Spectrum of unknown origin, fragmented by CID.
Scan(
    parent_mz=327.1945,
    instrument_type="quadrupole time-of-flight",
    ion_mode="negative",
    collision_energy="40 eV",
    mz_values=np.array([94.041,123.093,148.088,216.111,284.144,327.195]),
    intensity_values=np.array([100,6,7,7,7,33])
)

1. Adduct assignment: [M-H]-
2. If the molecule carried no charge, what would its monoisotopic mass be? 328.2012
3. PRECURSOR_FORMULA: C17H23N6O-
4. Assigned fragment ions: 148.088 C8H10N3-; 123.093 C7H11N2-; 94.041 C4H4N3-
5. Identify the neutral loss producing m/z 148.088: C9H13N3O
6. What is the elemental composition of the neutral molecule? C17H24N6O
7. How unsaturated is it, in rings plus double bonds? 9
8. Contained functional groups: amide; aniline nitrogen; piperidine; pyrazole
9. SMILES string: CC(C)Cc1cc(C(=O)N2CCC(Nc3cccnn3)CC2)[nH]n1
